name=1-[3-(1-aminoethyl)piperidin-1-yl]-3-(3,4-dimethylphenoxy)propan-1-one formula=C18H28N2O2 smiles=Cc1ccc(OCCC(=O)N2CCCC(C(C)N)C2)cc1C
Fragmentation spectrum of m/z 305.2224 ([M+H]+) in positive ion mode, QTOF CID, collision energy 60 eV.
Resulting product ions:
>30% at m/z 105.070.
5-30% at m/z 77.039, 79.055, 84.081, 91.055, 103.055, 107.086, 112.113, 123.081, 135.081.
<5% at m/z 70.066, 82.066, 83.073, 95.086, 96.081, 110.097, 117.070, 138.093.
CCS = 168.6
